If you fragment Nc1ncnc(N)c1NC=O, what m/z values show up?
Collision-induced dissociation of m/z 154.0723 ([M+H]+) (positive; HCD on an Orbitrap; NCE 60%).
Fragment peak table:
m/e | 45.0447 | 55.0290 | 57.0446 | 67.0290 | 82.0399 | 92.0242 | 99.0665 | 109.0508 | 119.0353 | 126.0774 | 137.0459
Intensity | 56 | 100 | 8 | 11 | 50 | 14 | 10 | 32 | 27 | 25 | 10
ion | - | - | - | - | - | C4H2N3+ | - | C4H5N4+ | C5H3N4+ | C4H8N5+ | C5H5N4O+
